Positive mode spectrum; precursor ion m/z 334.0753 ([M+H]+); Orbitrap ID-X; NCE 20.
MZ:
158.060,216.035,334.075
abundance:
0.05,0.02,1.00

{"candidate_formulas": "C9H21ClN3O4PS (+0.4 ppm), C17H11N5OS (-1.2 ppm), C14H9F2N5O3 (+2.0 ppm), C14H17F2NO2S2 (+3.4 ppm), C12H15NO10 (-4.7 ppm); 37 CHNOPSFCl formulas within 5 ppm", "formula": "C17H11N5OS", "precursor_ion": "C17H12N5OS+", "groups": "benzene ring, pyridine, furan", "smiles": "Cc1c(-c2nnc3sc(-c4cccnc4)nn23)oc2ccccc12"}
